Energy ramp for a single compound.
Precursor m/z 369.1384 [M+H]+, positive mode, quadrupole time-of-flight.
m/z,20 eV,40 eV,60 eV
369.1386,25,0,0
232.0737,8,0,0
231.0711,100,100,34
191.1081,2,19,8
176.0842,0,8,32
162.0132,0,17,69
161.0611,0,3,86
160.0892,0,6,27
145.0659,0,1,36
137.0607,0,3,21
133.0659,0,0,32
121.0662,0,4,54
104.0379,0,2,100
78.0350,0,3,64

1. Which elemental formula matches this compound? C19H20N4O2S
2. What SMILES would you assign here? COc1ccc(C2CCCN2c2nnc(-c3ccccn3)s2)c(OC)c1
